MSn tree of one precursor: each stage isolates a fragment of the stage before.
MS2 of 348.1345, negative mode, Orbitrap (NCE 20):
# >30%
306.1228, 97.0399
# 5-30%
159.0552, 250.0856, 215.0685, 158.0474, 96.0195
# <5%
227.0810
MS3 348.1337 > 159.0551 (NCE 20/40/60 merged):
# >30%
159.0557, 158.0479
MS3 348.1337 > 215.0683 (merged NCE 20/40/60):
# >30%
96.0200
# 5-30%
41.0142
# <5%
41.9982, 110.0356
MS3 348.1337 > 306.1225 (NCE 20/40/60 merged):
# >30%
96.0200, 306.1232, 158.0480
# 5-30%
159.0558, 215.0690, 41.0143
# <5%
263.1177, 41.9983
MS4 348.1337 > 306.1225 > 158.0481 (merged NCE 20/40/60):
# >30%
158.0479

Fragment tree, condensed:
C20H18N3O3- -(C9H9O)-> C11H9N3O2-
C20H18N3O3- -(C2H2O)-> C18H16N3O2- -(C9H10NO)-> C9H6N2O-
Which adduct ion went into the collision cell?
[M-H]-
What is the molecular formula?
C20H19N3O3
SMILES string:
c1(CC(NC(=O)c2ccccc2)C(=O)Nc2cc(C)on2)ccccc1
